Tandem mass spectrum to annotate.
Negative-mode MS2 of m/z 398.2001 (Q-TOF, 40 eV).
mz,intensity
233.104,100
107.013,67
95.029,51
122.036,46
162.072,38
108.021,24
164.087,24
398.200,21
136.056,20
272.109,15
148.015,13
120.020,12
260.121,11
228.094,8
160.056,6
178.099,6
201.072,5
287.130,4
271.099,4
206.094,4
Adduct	[M-H]-
Formula	C21H26FN5O2
Smiles	C1CCC(NC(=O)Cn2cc(NC(=O)N3CCCC3c3ccc(F)cc3)cn2)C1
